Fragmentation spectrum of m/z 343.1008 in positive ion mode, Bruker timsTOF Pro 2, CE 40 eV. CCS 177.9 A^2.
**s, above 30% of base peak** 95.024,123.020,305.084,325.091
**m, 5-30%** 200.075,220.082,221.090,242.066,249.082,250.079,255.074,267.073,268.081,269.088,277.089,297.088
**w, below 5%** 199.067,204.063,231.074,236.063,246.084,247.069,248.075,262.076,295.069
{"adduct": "[M+H]+", "candidate_formulas": "C11H18Cl2F2N6 (-0.8 ppm), C17H12F2N4O2 (+2.0 ppm), C22H15ClN2 (+3.4 ppm); 98 CHNOPSFCl formulas within 10 ppm", "formula": "C17H12F2N4O2", "neutral_losses": "H2O (water) to 325.091", "smiles": "O=C(Nc1ccc(F)cc1Nc1ccccc1F)c1ccc(=O)[nH]n1", "name": "N-{4-fluoro-2-[(2-fluorophenyl)amino]phenyl}-6-oxo-1,6-dihydropyridazine-3-carboxamide"}
